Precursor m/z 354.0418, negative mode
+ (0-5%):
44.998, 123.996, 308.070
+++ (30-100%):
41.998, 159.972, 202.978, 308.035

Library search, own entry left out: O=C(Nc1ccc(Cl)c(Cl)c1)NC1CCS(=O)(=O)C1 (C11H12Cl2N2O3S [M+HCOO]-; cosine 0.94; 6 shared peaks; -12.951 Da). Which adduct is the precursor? [M+HCOO]-. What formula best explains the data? C14H13Cl2N3O. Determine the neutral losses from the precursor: CH2O2 (formic acid from the adduct) to 308.035. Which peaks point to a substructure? 41.998 = cyanate. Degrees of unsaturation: 9. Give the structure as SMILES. O=C(NCCc1ccncc1)Nc1ccc(Cl)c(Cl)c1. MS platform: Orbitrap ID-X, MSn scans merged into one pseudo-MS2. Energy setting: NCE 15/20/40/60 merged.
